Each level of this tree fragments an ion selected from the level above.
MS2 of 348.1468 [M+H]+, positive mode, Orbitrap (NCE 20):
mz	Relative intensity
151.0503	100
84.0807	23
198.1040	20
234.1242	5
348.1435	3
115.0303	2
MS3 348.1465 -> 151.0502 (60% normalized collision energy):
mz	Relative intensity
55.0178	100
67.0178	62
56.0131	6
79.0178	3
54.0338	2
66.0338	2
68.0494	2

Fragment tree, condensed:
C16H19FN5O3+ -(C9H12FN3O)-> C7H7N2O2+
1. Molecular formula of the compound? C16H18FN5O3
2. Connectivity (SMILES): Cc1cc(=O)n(CC(=O)N2CCC(Oc3ncc(F)cn3)CC2)cn1
